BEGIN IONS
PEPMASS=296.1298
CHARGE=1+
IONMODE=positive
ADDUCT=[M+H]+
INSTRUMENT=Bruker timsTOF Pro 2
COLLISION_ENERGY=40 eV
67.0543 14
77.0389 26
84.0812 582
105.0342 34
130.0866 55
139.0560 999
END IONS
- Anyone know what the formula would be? C15H18FNO4
- SMILES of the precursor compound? COc1ccc(CC(=O)NC2(C(=O)O)CCCC2)cc1F
- Proposed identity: 1-[2-(3-fluoro-4-methoxyphenyl)acetamido]cyclopentane-1-carboxylic acid
